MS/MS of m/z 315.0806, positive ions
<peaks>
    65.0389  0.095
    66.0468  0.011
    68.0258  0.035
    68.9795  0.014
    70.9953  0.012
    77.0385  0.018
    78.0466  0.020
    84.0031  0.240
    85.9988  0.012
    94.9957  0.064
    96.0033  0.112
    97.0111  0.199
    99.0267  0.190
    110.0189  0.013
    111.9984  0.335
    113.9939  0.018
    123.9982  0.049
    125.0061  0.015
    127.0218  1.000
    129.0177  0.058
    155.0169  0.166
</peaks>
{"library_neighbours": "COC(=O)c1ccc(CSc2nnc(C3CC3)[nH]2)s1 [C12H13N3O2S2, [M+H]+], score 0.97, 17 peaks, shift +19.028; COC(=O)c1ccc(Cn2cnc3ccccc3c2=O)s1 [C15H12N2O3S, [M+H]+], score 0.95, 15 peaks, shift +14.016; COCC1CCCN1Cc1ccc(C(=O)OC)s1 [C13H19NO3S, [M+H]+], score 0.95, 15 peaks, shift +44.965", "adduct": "[M+H]+", "formula": "C16H14N2O3S", "precursor_ion": "C16H15N2O3S+", "smiles": "COC(=O)c1ccc(Cn2cnc3ccc(C)cc3c2=O)s1", "instrument": "Bruker timsTOF Pro 2", "collision_energy": "60 eV", "ccs": "176.2"}
